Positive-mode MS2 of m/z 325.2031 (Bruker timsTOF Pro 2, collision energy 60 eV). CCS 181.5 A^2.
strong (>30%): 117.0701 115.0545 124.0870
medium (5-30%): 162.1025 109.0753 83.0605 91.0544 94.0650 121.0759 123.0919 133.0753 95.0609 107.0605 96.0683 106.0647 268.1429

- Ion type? [M+H]+
- Which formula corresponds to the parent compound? C19H24N4O
- What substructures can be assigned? amide, tertiary amine, benzene ring, pyrrolidine, imidazole
- Structure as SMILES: CN1CC(NC(=O)C2Cc3ccccc3C2)C(c2cncn2C)C1
